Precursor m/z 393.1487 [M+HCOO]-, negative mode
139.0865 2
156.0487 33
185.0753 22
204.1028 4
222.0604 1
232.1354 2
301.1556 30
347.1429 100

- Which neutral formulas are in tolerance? C18H24N2O3S (-0.8 ppm), C15H28ClF3OS (+1.0 ppm), C8H20ClF3N10 (-2.3 ppm), C26H20O (-2.6 ppm), C18H27ClF2S (+4.3 ppm); 65 CHNOPSFCl formulas within 10 ppm
- Identify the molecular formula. C18H24N2O3S
- What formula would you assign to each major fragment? 347.1429 C18H23N2O3S-; 301.1556 C17H21N2O3-; 204.1028 C12H14NO2-; 185.0753 C8H13N2OS-; 156.0487 C7H10NOS-
- What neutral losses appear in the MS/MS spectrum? CH2O2 (formic acid from the adduct) to 347.1429
- Structural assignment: COc1ccc(CCC(=O)N2CSCC2C(=O)NCC2CC2)cc1
- Instrument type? Bruker timsTOF Pro 2
- Collision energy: 20 eV
- Collision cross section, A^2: 192.9
